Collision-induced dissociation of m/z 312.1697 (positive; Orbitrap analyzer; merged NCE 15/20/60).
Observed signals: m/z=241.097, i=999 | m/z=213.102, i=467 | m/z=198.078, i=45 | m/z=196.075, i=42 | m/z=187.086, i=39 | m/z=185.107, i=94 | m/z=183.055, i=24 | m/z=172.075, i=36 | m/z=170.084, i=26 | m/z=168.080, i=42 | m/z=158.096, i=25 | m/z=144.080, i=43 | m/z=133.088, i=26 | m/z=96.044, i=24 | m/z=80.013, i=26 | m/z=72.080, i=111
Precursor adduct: [M+H]+. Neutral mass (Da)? 311.1634. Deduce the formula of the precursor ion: C18H22N3O2+. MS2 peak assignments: 241.097 C14H13N2O2+, 213.102 C13H13N2O+, 72.080 C4H10N+. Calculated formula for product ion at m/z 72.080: C4H10N+. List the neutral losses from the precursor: C4H9N (pyrrolidine) to 241.097. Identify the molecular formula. C18H21N3O2. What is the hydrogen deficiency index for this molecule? 10. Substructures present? amide, benzene ring, pyrrolidine. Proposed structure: Cc1ccc(-c2ccc(=O)n(C(C)C(=O)N3CCCC3)n2)cc1.
